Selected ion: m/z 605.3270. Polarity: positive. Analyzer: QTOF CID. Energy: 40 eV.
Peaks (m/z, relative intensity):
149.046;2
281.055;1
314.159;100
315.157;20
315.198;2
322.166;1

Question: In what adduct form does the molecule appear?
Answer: [2M+Na]+
Question: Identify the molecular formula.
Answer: C14H21N5O2
Question: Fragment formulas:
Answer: 314.159 C14H21N5NaO2+
Question: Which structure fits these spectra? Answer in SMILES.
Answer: CN(Cc1nnc[nH]1)C(=O)C1CC(=O)N(C2CCCC2)C1
